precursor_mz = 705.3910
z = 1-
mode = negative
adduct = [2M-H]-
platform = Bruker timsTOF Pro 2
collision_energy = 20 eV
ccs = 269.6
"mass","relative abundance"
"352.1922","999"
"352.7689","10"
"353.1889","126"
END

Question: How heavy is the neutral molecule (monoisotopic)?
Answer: 353.1991
Question: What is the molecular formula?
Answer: C22H27NO3
Question: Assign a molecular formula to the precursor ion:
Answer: C44H53N2O6-
Question: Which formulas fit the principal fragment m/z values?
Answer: 352.1922 C22H26NO3-
